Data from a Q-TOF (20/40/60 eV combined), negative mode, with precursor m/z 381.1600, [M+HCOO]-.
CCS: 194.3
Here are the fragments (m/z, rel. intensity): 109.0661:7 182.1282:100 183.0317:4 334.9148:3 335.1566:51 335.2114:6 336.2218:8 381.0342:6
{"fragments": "335.1566 C16H23N4O2S-, 182.1282 C9H16N3O-", "formula": "C16H24N4O2S", "rdbe": "7", "groups": "amide, tertiary amine, urea, piperazine, thiophene", "smiles": "O=C(CN1CCN(C(=O)NCCc2ccsc2)CC1)NC1CC1"}
